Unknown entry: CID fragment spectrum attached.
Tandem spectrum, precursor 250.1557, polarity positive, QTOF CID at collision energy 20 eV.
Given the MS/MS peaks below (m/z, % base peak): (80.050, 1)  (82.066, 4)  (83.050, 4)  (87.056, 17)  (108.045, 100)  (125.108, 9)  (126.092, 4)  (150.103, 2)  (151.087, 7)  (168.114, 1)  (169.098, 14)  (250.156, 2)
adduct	[M+H]+
fragments	169.098 C8H13N2O2+, 108.045 C6H6NO+, 87.056 C3H7N2O+
formula	C13H19N3O2
rdbe	6
smiles	Cn1cccc1C(=O)NCCNC(=O)C1CCC1
